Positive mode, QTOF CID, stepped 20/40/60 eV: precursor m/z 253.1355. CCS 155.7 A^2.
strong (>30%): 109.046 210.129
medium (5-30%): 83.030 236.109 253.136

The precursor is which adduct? [M+H]+. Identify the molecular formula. C13H17FN2O2. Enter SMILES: NC(=O)N(Cc1cccc(F)c1)CC1CCCO1. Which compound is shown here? 1-[(3-fluorophenyl)methyl]-1-[(oxolan-2-yl)methyl]urea.
